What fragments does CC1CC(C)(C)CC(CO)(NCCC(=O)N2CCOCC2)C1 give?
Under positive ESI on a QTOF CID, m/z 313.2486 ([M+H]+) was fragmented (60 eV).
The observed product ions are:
88.0759:100 142.0865:60 114.0553:50 95.0860:29 70.0289:26 81.0699:14 70.0655:12 67.0548:9 114.0919:8 112.0763:7 79.0540:7 93.0700:6
Ion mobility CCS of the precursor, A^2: 179.7
